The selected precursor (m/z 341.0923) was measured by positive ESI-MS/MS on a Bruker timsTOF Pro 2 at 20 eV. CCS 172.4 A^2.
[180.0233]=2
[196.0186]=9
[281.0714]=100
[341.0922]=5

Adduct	[M+H]+
Formula	C13H16N4O5S
Fragments	281.0714 C11H13N4O3S+; 196.0186 C7H6N3O2S+
Smiles	Cn1ncc2cc(S(=O)(=O)N3CCOCC3CC(=O)O)cnc21
